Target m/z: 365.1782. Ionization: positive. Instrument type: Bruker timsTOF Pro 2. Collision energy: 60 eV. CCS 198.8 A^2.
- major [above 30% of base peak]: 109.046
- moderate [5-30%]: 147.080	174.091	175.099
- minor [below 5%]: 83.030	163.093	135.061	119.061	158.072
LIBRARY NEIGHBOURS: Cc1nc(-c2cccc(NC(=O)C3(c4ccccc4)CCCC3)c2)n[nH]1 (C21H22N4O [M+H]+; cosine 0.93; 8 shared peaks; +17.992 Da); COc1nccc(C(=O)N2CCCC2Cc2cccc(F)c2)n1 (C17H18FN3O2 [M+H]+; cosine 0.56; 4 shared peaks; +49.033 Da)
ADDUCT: [M+H]+
FORMULA: C21H21FN4O
FRAGMENTS: 174.091 C11H12NO+; 163.093 C11H12F+; 135.061 C9H8F+; 109.046 C7H6F+
SMILES: Cc1nc(-c2cccc(NC(=O)C3(c4cccc(F)c4)CCCC3)c2)n[nH]1
